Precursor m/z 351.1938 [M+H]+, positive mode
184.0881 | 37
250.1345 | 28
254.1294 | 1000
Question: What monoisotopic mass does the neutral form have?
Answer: 350.1855
Question: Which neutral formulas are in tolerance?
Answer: C17H27N4O2P (-1.8 ppm), C19H22N6O (+2.9 ppm), C13H24F2N6O3 (-3.6 ppm), C15H27F5O3 (-4.3 ppm); 41 CHNOPSFCl formulas within 10 ppm
Question: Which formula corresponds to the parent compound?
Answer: C19H22N6O
Question: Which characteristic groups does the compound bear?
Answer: alcohol; benzene ring; piperidine; pyrimidine
Question: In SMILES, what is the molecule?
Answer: Cn1cnnc1CC1(O)CCCN(c2ccnc(-c3ccccc3)n2)C1
Question: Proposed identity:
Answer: 3-[(4-methyl-4H-1,2,4-triazol-3-yl)methyl]-1-(2-phenylpyrimidin-4-yl)piperidin-3-ol
Question: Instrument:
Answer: Bruker timsTOF Pro 2
Question: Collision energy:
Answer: 40 eV
Question: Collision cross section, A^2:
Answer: 187.1
